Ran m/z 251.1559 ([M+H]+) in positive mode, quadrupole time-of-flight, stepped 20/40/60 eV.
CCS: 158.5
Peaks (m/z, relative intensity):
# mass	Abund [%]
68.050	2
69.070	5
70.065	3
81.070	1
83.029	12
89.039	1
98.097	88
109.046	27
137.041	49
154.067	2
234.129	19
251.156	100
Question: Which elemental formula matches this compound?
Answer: C14H19FN2O
Question: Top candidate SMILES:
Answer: Cc1ccc(F)c(C(=O)NC2CNCCC2C)c1
Question: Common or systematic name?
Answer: 2-fluoro-5-methyl-N-(4-methylpiperidin-3-yl)benzamide
